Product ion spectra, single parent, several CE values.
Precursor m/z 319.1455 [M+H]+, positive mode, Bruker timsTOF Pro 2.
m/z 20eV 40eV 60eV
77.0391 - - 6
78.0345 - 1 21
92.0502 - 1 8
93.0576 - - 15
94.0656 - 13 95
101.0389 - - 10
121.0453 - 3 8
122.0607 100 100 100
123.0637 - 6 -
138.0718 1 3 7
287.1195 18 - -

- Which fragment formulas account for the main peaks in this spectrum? 287.1195 C16H16FN2O2+, 94.0656 C6H8N+, 93.0576 C6H7N+
- MolecularFormula: C17H19FN2O3
- Structure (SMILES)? COC(C)(C(=O)NCc1ccc(C)[nH]c1=O)c1ccccc1F
